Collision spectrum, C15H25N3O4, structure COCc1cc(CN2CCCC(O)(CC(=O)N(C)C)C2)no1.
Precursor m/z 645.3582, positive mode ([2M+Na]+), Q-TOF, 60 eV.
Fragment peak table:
199.145	100
181.135	36
169.134	15
221.127	14
334.174	13
112.076	12
136.076	8
96.082	4
